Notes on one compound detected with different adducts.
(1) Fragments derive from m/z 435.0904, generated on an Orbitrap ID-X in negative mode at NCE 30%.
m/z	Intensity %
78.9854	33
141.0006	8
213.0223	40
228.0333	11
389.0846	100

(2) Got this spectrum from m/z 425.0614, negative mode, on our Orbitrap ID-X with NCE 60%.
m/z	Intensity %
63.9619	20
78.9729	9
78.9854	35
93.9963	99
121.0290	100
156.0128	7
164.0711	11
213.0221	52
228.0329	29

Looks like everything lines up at 390.0922 from 435.0904 as [M+HCOO]-; 390.0920 from 425.0614 as [M+Cl]- neutral.
Give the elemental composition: C15H22N2O6S2. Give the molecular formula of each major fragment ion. from the [M+Cl]- precursor, 228.0329 C9H10NO4S-; 121.0290 C7H5O2-; 93.9963 CH4NO2S-; 78.9854 CH3O2S-; 63.9619 O2S-. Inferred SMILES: CCOC(=O)c1cccc(S(=O)(=O)N2CCCC(NS(C)(=O)=O)C2)c1.
